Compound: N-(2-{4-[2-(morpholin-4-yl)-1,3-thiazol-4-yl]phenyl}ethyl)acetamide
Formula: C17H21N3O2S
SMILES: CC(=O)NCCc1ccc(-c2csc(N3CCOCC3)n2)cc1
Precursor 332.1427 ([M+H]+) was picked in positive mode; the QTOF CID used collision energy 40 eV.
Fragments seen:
strong (>30%): 273.1062
medium (5-30%): 128.0625 161.0426 229.0801 260.0978 275.1037 332.1427
weak (<5%): 117.0701 202.0601 290.1331
